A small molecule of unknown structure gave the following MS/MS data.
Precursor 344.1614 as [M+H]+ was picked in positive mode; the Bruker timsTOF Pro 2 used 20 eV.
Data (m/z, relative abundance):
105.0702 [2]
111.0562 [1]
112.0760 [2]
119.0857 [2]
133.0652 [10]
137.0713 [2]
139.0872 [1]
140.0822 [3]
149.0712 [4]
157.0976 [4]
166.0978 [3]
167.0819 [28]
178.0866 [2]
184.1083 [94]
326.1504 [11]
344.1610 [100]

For [M+H]+ the neutral molecule weighs 344.1614 - 1.0073 = 343.1541.
At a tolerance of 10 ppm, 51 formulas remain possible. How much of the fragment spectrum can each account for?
C11H21N9O2S +0.7 ppm, 99%
C18H21N3O4 +2.7 ppm, 99%
C13H22ClN7O2 +5.2 ppm, 99%
C12H22N7O3P +5.7 ppm, 99%
Tie-break: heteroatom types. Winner C18H21N3O4 (+2.7 ppm, RDBE 10); runner-up C11H21N9O2S needs more element kinds.
Fragment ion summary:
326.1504 C18H20N3O3+, loss of water (H2O)
184.1083 C8H14N3O2+, loss of C10H8O2
167.0819 C8H11N2O2+, loss of C10H11NO2
166.0978 C8H12N3O+, loss of C10H10O3
157.0976 C7H13N2O2+, loss of C11H9NO2
149.0712 C8H9N2O+, loss of C10H13NO3
133.0652 C9H9O+, loss of C9H13N3O3
Correct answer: C1OCC(NC(=O)Cc2ccc3c(c2)COC3)C1Oc1cnn(C)c1 with formula C18H21N3O4
Chiral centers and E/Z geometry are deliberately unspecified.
